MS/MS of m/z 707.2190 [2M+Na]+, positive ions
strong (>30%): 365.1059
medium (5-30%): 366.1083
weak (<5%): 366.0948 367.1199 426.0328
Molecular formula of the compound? C17H18N4O2S. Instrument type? Bruker timsTOF Pro 2. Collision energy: stepped 20/40/60 eV. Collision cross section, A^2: 235.3.
